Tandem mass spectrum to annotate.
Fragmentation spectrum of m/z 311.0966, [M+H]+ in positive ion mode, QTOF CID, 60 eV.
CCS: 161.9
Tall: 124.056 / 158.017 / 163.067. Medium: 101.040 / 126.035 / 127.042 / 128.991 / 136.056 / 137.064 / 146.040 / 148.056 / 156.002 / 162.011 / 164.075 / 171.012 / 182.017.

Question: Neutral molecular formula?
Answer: C15H16ClFN2O2
Question: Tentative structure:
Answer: Fc1cccc(Cl)c1CCc1noc(C2CCCOC2)n1
Question: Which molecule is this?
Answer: 3-[2-(2-chloro-6-fluorophenyl)ethyl]-5-(oxan-3-yl)-1,2,4-oxadiazole
